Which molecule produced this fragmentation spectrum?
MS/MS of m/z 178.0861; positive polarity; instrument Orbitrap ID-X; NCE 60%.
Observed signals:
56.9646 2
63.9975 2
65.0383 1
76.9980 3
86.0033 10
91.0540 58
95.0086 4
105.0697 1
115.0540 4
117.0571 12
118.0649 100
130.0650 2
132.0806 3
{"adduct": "[M+H]+", "fragments": "118.0649 C8H8N+, 117.0571 C8H7N+, 91.0540 C7H7+", "diagnostic_ions": "91.0540 = benzyl/tropylium", "formula": "C10H11NO2", "smiles": "C(=O)(O)CC1CNc2ccccc21"}
